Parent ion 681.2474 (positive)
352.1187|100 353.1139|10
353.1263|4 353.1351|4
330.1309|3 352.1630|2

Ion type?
[2M+Na]+
Formula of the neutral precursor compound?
C16H16FN5O2
Instrument:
Bruker timsTOF Pro 2
Energy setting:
20 eV
Collision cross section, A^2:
231.3
